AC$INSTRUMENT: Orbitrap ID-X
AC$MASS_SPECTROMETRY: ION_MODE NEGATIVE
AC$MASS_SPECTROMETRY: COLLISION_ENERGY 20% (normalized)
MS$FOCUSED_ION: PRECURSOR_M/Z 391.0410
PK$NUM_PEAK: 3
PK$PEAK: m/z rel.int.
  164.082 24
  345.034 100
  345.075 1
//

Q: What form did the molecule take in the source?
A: [M+HCOO]-
Q: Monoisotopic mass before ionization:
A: 346.0429
Q: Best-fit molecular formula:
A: C15H15BrN4O
Q: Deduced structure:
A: c1cc(C=NNC(=O)c2n[nH]c3c2CCCC3)ccc1Br
